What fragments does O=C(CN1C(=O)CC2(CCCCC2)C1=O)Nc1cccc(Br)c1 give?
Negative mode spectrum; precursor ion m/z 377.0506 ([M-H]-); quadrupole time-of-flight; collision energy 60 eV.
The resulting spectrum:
# ProductMz	Rel. Int.	label
166.087	1.000	C9H12NO2-
150.093	0.023	C9H12NO-
84.010	0.065	C3H2NO2-
78.920	0.103	Br-
